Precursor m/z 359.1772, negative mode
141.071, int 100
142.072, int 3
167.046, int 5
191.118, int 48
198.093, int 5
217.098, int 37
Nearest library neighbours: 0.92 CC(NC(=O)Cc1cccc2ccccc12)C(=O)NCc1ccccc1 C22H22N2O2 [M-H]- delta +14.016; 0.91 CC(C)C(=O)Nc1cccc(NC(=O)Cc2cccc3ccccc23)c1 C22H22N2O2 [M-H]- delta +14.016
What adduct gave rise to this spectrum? [M-H]-
Formulas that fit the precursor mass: C23H24N2O2 (+1.9 ppm), C21H29O3P (-2.7 ppm), C15H29ClN6S (-5.0 ppm); 59 CHNOPSFCl formulas within 10 ppm
What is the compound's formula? C23H24N2O2
Top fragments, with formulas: 217.098 C12H13N2O2-; 198.093 C13H12NO-; 191.118 C11H15N2O-; 141.071 C11H9-
Known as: 2-[2-(naphthalen-1-yl)acetamido]-N-(3-phenylpropyl)acetamide
Propose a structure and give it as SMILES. O=C(CNC(=O)Cc1cccc2ccccc12)NCCCc1ccccc1
Instrument: Bruker timsTOF Pro 2
Energy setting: 40 eV
Collision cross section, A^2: 187.7
